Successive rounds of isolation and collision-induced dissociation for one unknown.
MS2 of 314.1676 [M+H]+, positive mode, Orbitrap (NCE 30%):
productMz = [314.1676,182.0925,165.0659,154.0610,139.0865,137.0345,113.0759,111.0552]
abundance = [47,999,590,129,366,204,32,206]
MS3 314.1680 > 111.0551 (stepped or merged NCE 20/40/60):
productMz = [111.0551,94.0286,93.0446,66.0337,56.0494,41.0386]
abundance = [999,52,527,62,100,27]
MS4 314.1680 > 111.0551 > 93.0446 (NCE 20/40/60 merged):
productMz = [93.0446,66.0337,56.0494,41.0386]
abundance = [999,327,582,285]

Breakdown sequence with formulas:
C15H22F2N3O2+ -(C10H15F2NO)-> C5H7N2O+ -(H2O)-> C5H5N2+
Which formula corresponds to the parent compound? C15H21F2N3O2
Which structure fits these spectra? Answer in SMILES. CCOc1cccc(NC(=O)NC2(C)CCC(F)(F)CC2)n1
